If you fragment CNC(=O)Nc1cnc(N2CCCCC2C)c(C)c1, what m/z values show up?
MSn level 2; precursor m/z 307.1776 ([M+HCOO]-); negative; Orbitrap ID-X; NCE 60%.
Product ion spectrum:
strong (>30%): 44.9979
medium (5-30%): 121.0645 147.0802 204.1507
